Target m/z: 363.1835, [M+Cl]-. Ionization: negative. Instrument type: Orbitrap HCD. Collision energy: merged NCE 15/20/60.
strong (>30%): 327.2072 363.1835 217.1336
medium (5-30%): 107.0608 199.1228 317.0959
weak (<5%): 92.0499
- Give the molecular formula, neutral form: C20H28N2O2
- Interpreted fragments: 327.2072 C20H27N2O2-; 217.1336 C13H17N2O-; 107.0608 C6H7N2-
- Which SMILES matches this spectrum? O=C(Nc1ccccc1NC(=O)C1CCCCC1)C1CCCCC1
